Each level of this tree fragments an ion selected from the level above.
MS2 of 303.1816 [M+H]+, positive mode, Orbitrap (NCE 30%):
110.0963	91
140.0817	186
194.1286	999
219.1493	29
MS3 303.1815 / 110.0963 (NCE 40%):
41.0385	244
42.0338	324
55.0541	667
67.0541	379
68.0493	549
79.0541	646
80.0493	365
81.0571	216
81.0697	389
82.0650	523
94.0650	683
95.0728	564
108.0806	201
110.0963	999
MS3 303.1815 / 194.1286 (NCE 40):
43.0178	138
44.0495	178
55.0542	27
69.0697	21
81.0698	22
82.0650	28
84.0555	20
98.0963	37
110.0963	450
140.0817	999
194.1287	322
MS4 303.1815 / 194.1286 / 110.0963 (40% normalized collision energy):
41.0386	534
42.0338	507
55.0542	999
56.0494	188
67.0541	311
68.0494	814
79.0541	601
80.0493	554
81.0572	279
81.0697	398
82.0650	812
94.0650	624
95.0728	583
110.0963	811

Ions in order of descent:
C16H23N4O2+, minus C9H11N3O2 gives C7H12N+
C16H23N4O2+, minus C6H7NO gives C10H16N3O+, minus C3H4N2O gives C7H12N+
Question: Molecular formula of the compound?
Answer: C16H22N4O2
Question: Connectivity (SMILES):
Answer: Cc1cccc(OCC2CCCN(Cc3noc(C)n3)C2)n1
